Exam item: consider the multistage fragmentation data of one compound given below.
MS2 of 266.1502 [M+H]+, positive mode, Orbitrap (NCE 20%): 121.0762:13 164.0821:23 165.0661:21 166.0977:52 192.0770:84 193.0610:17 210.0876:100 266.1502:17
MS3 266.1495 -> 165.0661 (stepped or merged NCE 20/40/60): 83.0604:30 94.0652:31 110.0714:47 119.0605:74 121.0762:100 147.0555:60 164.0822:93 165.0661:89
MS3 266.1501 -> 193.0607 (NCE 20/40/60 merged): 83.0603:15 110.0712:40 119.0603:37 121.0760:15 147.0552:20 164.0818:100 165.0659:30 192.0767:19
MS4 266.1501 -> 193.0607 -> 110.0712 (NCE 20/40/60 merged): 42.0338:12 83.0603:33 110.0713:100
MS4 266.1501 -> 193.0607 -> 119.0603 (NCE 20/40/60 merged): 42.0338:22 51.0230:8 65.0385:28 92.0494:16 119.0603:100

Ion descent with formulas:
C13H20N3O3+ -(C5H11NO)-> C8H9N2O2+
C13H20N3O3+ -(C4H11N)-> C9H9N2O3+ -(C2H2O3)-> C7H7N2+
Formula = C13H19N3O3
Name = 1-tert-butyl-2-(1-methyl-1H-pyrazol-4-yl)-5-oxopyrrolidine-3-carboxylic acid
Smiles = Cn1cc(C2C(C(=O)O)CC(=O)N2C(C)(C)C)cn1
